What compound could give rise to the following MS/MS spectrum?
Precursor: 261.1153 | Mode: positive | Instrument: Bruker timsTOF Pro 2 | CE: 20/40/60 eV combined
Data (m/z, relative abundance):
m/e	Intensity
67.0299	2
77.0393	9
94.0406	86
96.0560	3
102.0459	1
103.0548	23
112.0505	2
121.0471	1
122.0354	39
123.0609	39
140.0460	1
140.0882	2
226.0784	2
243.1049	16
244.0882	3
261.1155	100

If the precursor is [M+H]+, then M = 261.1153 - 1.0073 = 260.1080 Da.
Entry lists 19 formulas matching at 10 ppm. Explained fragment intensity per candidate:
C10H14F2N4O2 -1.8 ppm, 84%
C13H13FN4O +2.6 ppm, 90%
C8H16N6O2S +9.5 ppm, 67%
Best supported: C13H13FN4O, mass error +2.6 ppm, RDBE 9.
Consistent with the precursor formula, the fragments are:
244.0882 C13H11FN3O+, loss of ammonia (H3N)
243.1049 C13H12FN4+, loss of water (H2O)
123.0609 C8H8F+, loss of C5H6N4O
122.0354 C5H4N3O+, loss of C8H10FN
Structural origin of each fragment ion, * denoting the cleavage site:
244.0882 *c1nccnc1C(=O)NCCc1cccc(F)c1
123.0609 *CCc1cccc(F)c1
122.0354 *C(=O)c1nccnc1N
The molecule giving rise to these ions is Nc1nccnc1C(=O)NCCc1cccc(F)c1 (C13H13FN4O).
